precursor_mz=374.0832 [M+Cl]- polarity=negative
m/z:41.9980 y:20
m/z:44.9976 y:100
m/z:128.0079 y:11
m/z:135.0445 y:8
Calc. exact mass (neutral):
339.1138
State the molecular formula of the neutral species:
C19H18ClN3O
Top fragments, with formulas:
41.9980 CNO-
Compound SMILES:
CC(NC(=O)Cc1cccn1-c1cccc(Cl)c1)c1cccnc1
Which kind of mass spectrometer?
Orbitrap ID-X
CE:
60% (normalized)
